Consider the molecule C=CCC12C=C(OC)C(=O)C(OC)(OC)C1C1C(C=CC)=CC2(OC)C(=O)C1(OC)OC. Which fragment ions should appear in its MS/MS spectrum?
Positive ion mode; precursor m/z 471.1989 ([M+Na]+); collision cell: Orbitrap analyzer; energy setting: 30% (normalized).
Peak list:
176.0445/49 <C8H9NaO3+>
186.0654/10 <C10H11NaO2+>
187.0730/11 <C10H12NaO2+>
215.0680/9 <C11H12NaO3+>
216.0760/100 <C11H13NaO3+>
217.0837/88 <C11H14NaO3+>
247.0943/86 <C12H16NaO4+>
